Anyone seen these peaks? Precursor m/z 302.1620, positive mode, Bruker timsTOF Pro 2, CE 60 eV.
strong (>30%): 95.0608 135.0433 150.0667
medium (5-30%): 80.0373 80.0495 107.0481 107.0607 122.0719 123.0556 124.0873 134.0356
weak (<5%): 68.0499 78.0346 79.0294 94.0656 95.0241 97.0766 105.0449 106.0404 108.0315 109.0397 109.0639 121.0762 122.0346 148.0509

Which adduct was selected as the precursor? [M+H]+. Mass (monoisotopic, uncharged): 301.1539. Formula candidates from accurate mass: C15H19N5O2 (+2.8 ppm), C10H25FN3O4P (-6.5 ppm), C11H25ClFN3O3 (-7.1 ppm), C10H19F4N5O (+7.1 ppm), C12H25F2NO3S (+8.0 ppm); 21 CHNOPSFCl formulas within 10 ppm. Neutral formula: C15H19N5O2. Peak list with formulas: 150.0667 C7H8N3O+, 95.0608 C5H7N2+, 80.0373 C4H4N2+. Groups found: amide; pyrazole; pyrimidine. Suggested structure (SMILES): CCc1ncc(NC(=O)C2CCOC2c2cnn(C)c2)cn1.
